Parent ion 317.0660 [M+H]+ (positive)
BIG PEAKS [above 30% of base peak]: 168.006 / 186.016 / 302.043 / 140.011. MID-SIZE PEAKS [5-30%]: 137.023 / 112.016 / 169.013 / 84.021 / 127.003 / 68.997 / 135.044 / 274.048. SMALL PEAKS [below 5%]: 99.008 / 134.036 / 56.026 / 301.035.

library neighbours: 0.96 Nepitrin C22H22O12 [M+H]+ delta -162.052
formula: C16H12O7
rdbe: 11
class: Phenylpropanoids and polyketides > Flavonoids > O-methylated flavonoids
np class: Shikimates and Phenylpropanoids; Flavonoids; Flavones
groups: phenol; methoxy; benzene ring
smiles: COc1c(O)cc2oc(-c3ccc(O)c(O)c3)cc(=O)c2c1O
name: 6-Methoxyluteolin
instrument: Orbitrap ID-X
collision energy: NCE 60
